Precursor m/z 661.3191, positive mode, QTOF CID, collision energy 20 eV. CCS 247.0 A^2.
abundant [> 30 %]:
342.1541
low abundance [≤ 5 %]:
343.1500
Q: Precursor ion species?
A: [2M+Na]+
Q: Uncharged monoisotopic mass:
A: 319.1644
Q: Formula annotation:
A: C15H21N5O3
Q: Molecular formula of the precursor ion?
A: C30H42N10NaO6+
Q: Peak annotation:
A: 342.1541 C15H21N5NaO3+
